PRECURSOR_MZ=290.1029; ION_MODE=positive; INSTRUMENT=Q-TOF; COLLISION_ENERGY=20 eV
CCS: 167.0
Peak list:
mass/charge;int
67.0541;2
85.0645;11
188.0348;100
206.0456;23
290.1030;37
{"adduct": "[M+H]+", "formula": "C15H15NO5", "fragments": "206.0456 C10H8NO4+; 188.0348 C10H6NO3+; 85.0645 C5H9O+", "smiles": "CN1C(=O)c2ccc(C(=O)OCC3(C)COC3)cc2C1=O", "name": "(3-methyloxetan-3-yl)methyl 2-methyl-1,3-dioxo-2,3-dihydro-1H-isoindole-5-carboxylate"}
